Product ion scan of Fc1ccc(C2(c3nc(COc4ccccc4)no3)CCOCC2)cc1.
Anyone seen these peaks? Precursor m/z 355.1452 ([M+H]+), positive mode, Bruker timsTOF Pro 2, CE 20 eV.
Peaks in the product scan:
109.045:0.17
132.045:0.24
135.061:0.11
149.073:0.53
161.076:0.14
179.087:0.82
218.098:0.11
355.146:1.00
